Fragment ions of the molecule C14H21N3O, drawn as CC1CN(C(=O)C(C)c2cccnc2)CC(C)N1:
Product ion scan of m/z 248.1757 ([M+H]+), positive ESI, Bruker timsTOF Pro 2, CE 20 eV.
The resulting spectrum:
abundant (over 30%):
115.1232 [C6H15N2+] 248.1762 [C14H22N3O+]
less abundant (5 to 30%):
106.0656 [C7H8N+] 191.1185 [C11H15N2O+] 193.1338 [C11H17N2O+] 205.1340 [C12H17N2O+] 231.1496 [C14H19N2O+]
low abundance (up to 5%):
108.0806 [C7H10N+] 113.1074 [C6H13N2+] 134.0605 [C8H8NO+]
CCS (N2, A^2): 164.6
